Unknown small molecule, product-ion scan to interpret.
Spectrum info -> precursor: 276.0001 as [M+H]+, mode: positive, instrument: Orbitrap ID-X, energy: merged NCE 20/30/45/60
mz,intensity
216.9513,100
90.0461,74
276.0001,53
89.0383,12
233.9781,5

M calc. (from [M+H]+): 276.0001 - 1.0073 = 274.9928 Da
Elemental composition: C8H10IN3, +3.2 ppm, RDBE 5.
What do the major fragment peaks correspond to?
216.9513 C7H6I+, loss of CH5N3
90.0461 C7H6+, loss of CH5IN3
89.0383 C7H5+, loss of CH6IN3
Class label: Benzenoids > Benzene and substituted derivatives > Halobenzenes
We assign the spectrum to Iobenguane, formula C8H10IN3, SMILES NC(N)=NCc1cccc(I)c1.
